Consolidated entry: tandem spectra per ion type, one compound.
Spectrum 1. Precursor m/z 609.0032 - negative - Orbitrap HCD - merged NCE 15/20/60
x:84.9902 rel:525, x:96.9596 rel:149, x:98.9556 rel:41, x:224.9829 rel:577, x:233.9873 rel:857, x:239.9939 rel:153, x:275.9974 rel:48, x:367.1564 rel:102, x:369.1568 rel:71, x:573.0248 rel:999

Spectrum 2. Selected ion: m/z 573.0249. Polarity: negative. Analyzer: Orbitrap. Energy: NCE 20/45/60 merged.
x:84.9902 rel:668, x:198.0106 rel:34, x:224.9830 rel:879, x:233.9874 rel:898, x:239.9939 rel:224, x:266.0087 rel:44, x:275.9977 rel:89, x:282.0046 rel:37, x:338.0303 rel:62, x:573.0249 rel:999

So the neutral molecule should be 574.0338 from 609.0032 as [M+Cl]-, 574.0322 from 573.0249 as [M-H]-.
- Suggest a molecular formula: C24H19Cl2F3N2O5S
- Propose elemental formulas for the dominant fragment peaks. from the [M-H]- precursor, 282.0046 C12H6F2NO3S-, 84.9902 CF3O-
- Which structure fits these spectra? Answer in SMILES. O=S(=O)(NC1COCC(n2c3ccc(Cl)cc3c3cc(Cl)ccc32)C1O)c1ccc(OC(F)(F)F)cc1
- Name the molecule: Anticancer agent 7
